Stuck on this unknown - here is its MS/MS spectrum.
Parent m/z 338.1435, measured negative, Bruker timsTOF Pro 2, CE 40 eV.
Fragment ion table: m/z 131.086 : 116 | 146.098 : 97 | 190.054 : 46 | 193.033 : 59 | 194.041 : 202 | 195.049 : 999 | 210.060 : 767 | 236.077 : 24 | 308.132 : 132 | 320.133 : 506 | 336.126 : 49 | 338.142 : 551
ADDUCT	[M-H]-
PRECURSOR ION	C17H24NO4S-
NEUTRAL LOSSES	H2O (water) to 320.133, CH2O (formaldehyde) to 308.132
FORMULA	C17H25NO4S
RDBE	6
SMILES	O=S(=O)(NCC1(CCO)CCOC1)c1ccc2c(c1)CCCC2
